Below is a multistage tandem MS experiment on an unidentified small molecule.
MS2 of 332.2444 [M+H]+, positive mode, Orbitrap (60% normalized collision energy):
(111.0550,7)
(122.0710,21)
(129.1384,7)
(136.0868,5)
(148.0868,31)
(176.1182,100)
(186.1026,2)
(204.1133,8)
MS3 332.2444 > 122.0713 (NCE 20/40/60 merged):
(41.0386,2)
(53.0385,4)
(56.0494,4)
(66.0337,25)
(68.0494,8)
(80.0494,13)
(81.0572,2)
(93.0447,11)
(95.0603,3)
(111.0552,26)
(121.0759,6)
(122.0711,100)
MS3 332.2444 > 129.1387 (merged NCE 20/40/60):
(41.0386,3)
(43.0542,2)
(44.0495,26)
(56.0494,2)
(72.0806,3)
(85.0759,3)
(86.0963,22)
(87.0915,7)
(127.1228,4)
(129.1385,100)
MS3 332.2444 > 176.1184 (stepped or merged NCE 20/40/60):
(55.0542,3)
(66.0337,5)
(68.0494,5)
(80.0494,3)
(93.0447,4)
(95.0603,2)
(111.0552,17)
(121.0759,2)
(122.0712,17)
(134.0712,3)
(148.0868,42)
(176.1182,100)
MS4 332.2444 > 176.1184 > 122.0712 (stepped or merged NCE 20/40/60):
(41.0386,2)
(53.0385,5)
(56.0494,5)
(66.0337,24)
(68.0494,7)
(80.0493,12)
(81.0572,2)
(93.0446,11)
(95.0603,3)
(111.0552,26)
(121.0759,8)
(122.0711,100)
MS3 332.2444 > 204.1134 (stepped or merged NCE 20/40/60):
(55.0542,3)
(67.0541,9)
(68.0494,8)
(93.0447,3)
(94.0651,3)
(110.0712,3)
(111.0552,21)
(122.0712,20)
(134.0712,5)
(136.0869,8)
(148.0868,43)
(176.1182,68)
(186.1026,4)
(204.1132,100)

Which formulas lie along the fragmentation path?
C18H30N5O+ -(C12H22N2O)-> C6H8N3+
C18H30N5O+ -(C11H13N3O)-> C7H17N2+
C18H30N5O+ -(C8H16N2O)-> C10H14N3+ -(C4H6)-> C6H8N3+
C18H30N5O+ -(C7H16N2)-> C11H14N3O+
Question: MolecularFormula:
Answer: C18H29N5O
Question: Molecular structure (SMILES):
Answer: CCCN1CCN(C(=O)C2CCCN(c3nccc(C)n3)C2)CC1
Question: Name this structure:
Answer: 4-METHYL-2-[3-(4-PROPYLPIPERAZINE-1-CARBONYL)PIPERIDIN-1-YL]PYRIMIDINE
